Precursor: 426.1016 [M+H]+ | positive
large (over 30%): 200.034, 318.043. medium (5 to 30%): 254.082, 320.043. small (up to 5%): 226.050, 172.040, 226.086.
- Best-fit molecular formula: C22H19NO6S
- Assign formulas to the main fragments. 318.043 C15H12NO5S+; 254.082 C15H12NO3+; 200.034 C11H6NO3+
- What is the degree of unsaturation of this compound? 14
- Proper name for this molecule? 2-(1,1-dioxo-1lambda6-thiolan-3-yl)-1-(4-methoxyphenyl)-1H,2H,3H,9H-chromeno[2,3-c]pyrrole-3,9-dione
- Candidate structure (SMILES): COc1ccc(C2c3c(oc4ccccc4c3=O)C(=O)N2C2CCS(=O)(=O)C2)cc1
- Instrument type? Bruker timsTOF Pro 2
- CE: 40 eV
- CCS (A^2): 197.9
